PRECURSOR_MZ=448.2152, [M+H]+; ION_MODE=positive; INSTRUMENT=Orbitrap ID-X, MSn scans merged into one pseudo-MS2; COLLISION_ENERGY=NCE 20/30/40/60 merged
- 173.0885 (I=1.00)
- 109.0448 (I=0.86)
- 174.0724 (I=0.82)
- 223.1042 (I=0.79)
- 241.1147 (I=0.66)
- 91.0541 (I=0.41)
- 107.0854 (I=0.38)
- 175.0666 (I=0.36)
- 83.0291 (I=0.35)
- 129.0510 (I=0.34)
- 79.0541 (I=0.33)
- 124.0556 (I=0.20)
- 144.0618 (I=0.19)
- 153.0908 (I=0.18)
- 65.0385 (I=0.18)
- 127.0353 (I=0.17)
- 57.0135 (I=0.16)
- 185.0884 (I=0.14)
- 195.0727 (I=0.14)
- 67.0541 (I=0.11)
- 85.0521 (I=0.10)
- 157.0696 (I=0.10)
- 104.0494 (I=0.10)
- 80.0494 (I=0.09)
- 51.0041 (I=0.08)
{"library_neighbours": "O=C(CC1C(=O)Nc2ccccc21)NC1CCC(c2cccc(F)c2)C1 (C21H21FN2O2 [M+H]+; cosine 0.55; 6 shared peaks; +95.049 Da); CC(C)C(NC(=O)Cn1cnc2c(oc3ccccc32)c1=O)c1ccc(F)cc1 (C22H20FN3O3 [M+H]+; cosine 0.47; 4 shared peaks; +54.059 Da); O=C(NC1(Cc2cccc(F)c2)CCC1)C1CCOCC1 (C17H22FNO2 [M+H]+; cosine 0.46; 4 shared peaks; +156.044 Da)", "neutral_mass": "447.2082", "formula": "C22H27F2N5O3", "precursor_ion": "C22H28F2N5O3+", "fragments": "153.0908 C9H13O2+, 144.0618 C7H8F2N+, 124.0556 C7H7FN+, 109.0448 C7H6F+, 107.0854 C8H11+, 91.0541 C7H7+, 79.0541 C6H7+, 65.0385 C5H5+", "smiles": "O=C(NCCc1cn(Cc2ccc(C(C)(F)F)cn2)nn1)C12CCC(C(=O)O)(CC1)CC2"}
